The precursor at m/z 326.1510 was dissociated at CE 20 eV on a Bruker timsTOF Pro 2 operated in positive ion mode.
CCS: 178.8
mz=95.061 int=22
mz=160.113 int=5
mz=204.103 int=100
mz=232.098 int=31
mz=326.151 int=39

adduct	[M+H]+
neutral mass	325.1426
candidate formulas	C18H19N3O3 (+3.3 ppm), C9H24N7O2PS (-3.9 ppm), C13H25FNO5P (-5.3 ppm), C12H20N7O2P (+6.5 ppm), C11H16FN9O2 (+8.1 ppm); 37 CHNOPSFCl formulas within 10 ppm
formula	C18H19N3O3
groups	amide; carbamate; benzene ring; pyridine
smiles	O=C(Nc1ccncc1)C(Cc1ccccc1)N1CCCOC1=O
